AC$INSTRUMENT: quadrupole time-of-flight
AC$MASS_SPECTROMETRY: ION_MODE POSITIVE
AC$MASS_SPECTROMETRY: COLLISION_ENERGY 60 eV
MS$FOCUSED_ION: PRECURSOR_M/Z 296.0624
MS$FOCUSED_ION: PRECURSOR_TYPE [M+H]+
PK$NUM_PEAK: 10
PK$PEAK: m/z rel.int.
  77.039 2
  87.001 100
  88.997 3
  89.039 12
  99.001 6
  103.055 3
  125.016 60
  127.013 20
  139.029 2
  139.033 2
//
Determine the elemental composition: C13H14ClN3OS. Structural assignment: O=C(NC(c1ccc(Cl)cc1)C(C)C)c1cnns1. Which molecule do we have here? N-[1-(4-chlorophenyl)-2-methylpropyl]-1,2,3-thiadiazole-5-carboxamide.
